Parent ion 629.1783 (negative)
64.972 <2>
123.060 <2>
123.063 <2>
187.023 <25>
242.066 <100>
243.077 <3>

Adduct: [2M-H]-
Formula: C14H18FNO4S
Precursor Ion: C28H35F2N2O8S2-
Groups: carboxylic acid, sulfonamide, benzene ring, aryl fluoride
Smiles: Cc1cc(F)cc(C)c1S(=O)(=O)N(CCC(=O)O)C1CC1
Instrument: Bruker timsTOF Pro 2
Collision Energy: 60 eV
Ccs: 231.1
